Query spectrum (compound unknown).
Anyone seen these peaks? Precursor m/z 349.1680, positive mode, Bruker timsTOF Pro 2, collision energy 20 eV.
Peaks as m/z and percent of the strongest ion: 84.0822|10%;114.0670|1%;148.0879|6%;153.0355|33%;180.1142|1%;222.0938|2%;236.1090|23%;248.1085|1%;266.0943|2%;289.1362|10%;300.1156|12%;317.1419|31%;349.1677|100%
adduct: [M+H]+
fragments: 317.1419 C16H18FN4O2+, 236.1090 C13H15FNO2+, 153.0355 C8H6FO2+
formula: C17H21FN4O3
rdbe: 9
groups: amide, methoxy, benzene ring, piperidine, aryl fluoride
smiles: COCc1n[nH]c(C2CCCCN2C(=O)c2cccc(OC)c2F)n1
